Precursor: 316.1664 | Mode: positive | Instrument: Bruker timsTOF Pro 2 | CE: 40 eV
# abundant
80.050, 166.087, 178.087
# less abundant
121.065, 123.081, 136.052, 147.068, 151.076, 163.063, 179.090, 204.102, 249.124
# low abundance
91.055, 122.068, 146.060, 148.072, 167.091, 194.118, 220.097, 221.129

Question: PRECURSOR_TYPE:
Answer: [M+H]+
Question: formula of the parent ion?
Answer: C17H22N3O3+
Question: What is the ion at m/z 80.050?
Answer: C5H6N+
Question: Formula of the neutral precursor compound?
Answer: C17H21N3O3
Question: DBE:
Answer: 9
Question: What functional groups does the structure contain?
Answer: lactam, methoxy, secondary amine, benzene ring
Question: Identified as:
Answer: 1-(3,5-dimethoxyphenyl)-3-{[(1H-pyrrol-2-yl)methyl]amino}pyrrolidin-2-one
Question: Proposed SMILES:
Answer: COc1cc(OC)cc(N2CCC(NCc3ccc[nH]3)C2=O)c1
